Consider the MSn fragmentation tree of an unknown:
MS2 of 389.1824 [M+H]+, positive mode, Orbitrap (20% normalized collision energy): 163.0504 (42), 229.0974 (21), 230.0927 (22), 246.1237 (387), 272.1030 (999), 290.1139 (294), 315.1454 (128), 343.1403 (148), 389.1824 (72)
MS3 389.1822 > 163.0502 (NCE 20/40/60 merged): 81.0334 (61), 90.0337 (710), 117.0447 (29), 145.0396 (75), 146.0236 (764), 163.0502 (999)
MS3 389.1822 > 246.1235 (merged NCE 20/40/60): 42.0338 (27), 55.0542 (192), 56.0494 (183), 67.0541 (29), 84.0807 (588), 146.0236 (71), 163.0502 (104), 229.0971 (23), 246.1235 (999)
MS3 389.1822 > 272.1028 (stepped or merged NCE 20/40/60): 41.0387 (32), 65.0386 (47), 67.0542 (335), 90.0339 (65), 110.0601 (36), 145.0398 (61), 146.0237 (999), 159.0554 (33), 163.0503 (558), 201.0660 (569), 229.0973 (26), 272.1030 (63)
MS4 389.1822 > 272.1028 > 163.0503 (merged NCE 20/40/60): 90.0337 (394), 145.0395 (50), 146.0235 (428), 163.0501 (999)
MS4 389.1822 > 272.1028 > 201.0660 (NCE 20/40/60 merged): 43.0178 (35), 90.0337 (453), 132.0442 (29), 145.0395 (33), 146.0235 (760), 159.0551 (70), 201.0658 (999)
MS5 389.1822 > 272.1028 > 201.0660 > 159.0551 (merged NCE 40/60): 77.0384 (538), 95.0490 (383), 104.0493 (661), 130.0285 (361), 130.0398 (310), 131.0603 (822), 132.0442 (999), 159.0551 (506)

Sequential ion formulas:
C19H25N4O5+ -(C11H18N2O3)-> C8H7N2O2+
C19H25N4O5+ -(C6H9NO3)-> C13H16N3O2+
C19H25N4O5+ -(C5H11NO2)-> C14H14N3O3+ -(C6H7NO)-> C8H7N2O2+
C19H25N4O5+ -(C5H11NO2)-> C14H14N3O3+ -(C3H5NO)-> C11H9N2O2+ -(C2H2O)-> C9H7N2O+
1. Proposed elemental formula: C19H24N4O5
2. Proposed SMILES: CCOC(=O)C(C)NC(=O)N1CCC(n2c(=O)[nH]c3ccccc3c2=O)CC1
